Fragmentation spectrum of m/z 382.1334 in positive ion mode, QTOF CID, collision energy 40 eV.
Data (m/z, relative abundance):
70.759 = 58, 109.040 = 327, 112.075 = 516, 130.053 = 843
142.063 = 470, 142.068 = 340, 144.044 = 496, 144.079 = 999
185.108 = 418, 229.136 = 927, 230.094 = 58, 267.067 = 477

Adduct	[M+K]+
Formula	C19H25N3OS
Smiles	Cc1csc(C(C)(C)NCC(=O)NC2(c3ccccc3)CCC2)n1
